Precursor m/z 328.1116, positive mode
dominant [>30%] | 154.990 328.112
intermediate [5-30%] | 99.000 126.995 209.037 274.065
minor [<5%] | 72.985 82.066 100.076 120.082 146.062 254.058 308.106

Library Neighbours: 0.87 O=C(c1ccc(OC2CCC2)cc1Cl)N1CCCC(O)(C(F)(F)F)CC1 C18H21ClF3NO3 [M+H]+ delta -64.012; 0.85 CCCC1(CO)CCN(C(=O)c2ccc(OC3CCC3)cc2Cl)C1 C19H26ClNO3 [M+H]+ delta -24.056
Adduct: [M+H]+
Formula: C16H19ClFNO3
Precursor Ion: C16H20ClFNO3+
Fragments: 274.065 C12H14ClFNO3+; 100.076 C5H10NO+; 99.000 C5H4Cl+
Smiles: O=C(c1ccc(OC2CCC2)cc1Cl)N1CCC(F)(CO)C1
Instrument: Bruker timsTOF Pro 2
Collision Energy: stepped 20/40/60 eV
Ccs: 178.2
